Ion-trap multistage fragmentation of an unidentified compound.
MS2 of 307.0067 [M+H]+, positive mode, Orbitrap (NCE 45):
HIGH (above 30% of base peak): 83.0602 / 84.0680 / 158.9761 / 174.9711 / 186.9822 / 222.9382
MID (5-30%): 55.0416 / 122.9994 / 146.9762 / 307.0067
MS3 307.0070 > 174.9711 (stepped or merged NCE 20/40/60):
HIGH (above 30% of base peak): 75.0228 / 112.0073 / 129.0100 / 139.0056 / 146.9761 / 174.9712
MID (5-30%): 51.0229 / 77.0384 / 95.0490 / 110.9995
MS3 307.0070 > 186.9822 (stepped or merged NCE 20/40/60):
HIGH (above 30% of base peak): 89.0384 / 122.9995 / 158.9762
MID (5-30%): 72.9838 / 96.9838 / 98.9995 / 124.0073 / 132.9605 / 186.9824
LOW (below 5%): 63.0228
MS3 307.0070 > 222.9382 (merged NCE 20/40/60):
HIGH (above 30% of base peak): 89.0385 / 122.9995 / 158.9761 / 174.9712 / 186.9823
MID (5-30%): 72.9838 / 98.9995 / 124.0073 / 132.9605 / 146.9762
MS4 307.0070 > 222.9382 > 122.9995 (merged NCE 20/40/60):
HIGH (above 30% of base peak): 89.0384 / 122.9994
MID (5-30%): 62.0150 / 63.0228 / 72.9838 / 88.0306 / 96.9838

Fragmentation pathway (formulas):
C11H13Cl2N2O2S+ -(C4H8N2)-> C7H5Cl2O2S+ -(ClHO2S)-> C7H4Cl+
Neutral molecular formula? C11H12Cl2N2O2S
Record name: 1-[(2,4-dichloro-5-methylphenyl)sulfonyl]-2-methyl-4,5-dihydro-1H-imidazole
Compound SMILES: CC1=NCCN1S(=O)(=O)c1cc(C)c(Cl)cc1Cl
